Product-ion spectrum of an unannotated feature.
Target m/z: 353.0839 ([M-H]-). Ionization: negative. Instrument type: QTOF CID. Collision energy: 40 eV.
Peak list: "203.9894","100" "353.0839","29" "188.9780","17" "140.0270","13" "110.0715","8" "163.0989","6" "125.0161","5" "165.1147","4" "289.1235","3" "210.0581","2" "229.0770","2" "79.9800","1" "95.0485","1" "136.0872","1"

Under [M-H]-, neutral M equals 353.0839 + 1.0073 = 354.0912 Da.
Elemental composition C15H19ClN4O2S (-1.5 ppm, RDBE 8), picked from 124 formulas within 10 ppm.
Main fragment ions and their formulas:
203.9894 C7H7ClNO2S-, loss of C8H11N3
188.9780 C7H6ClO2S-, loss of C8H12N4
163.0989 C8H11N4-, loss of C7H7ClO2S
125.0161 C7H6Cl-, loss of C8H12N4O2S
110.0715 C5H8N3-, loss of C10H10ClNO2S
Identified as 3-chloro-N-{2-ethyl-5H,6H,7H,8H-[1,2,4]triazolo[1,5-a]pyridin-6-yl}-2-methylbenzene-1-sulfonamide (C15H19ClN4O2S); SMILES: CCc1nc2n(n1)CC(NS(=O)(=O)c1cccc(Cl)c1C)CC2
